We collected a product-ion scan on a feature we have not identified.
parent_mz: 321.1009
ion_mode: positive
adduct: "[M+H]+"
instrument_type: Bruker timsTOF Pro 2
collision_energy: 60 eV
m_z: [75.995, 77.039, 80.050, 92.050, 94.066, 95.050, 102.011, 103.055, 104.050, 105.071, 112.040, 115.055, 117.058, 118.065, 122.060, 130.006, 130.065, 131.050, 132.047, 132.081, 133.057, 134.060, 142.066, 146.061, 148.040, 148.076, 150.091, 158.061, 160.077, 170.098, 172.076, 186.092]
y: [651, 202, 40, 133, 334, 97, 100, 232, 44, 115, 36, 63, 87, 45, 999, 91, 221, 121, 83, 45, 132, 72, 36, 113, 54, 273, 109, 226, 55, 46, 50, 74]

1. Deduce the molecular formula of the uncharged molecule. C16H17ClN2O3
2. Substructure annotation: amide, phenol, benzene ring, aryl chloride
3. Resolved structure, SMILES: Cc1noc(Cl)c1CCC(=O)N1CCCc2cccc(O)c21
